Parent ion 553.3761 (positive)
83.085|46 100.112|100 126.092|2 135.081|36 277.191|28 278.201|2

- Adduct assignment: [2M+H]+
- neutral_monoisotopic_mass: 276.1838
- Neutral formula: C16H24N2O2
- Which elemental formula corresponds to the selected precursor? C32H49N4O4+
- Main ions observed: 135.081 C9H11O+, 100.112 C6H14N+, 83.085 C6H11+
- Which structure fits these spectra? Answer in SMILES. COc1cc(CNC(=O)NCC2CC2(C)C)ccc1C
- MS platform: Bruker timsTOF Pro 2
- CE: 40 eV
- Collision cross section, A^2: 247.0
